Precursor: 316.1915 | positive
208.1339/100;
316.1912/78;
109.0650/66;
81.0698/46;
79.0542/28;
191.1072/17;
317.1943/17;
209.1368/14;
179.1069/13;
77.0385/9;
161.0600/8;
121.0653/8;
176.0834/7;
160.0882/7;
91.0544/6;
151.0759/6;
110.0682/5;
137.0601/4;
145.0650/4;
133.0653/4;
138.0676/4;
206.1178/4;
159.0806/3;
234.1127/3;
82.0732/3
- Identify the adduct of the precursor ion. [M+H]+
- Neutral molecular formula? C19H25NO3
- Annotate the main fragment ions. 208.1339 C12H18NO2+, 191.1072 C12H15O2+, 109.0650 C7H9O+, 81.0698 C6H9+, 79.0542 C6H7+
- Signature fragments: 91.0544 = benzyl/tropylium, 77.0385 = phenyl
- Candidate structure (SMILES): COc1cc(OC)cc(C2CCN(C(=O)C3C4CCCC43)C2)c1
- Instrument: Bruker timsTOF Pro 2
- Which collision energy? stepped 20/40/60 eV
- Collision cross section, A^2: 183.5
